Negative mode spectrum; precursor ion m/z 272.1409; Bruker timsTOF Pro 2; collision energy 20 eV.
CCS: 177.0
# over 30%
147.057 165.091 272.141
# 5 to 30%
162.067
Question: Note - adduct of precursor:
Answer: [M-H]-
Question: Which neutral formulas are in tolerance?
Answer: C15H19N3O2 (+1.6 ppm), C13H24NO3P (-4.4 ppm), C10H20ClN7 (+4.8 ppm), C14H24ClNO2 (-5.1 ppm); 12 CHNOPSFCl formulas within 10 ppm
Question: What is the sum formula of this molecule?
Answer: C15H19N3O2
Question: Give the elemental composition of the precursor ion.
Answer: C15H18N3O2-
Question: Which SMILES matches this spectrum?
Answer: Oc1cccc(CNc2nnc(C3CCCCC3)o2)c1
